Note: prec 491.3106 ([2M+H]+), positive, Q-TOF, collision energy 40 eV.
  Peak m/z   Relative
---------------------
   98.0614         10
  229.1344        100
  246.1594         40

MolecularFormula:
C14H19N3O
Looking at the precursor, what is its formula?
C28H39N6O2+
Identify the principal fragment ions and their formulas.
246.1594 C14H20N3O+; 229.1344 C14H17N2O+; 98.0614 C5H8NO+
Proposed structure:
NC1c2ccccc2CC1NC(=O)N1CCCC1
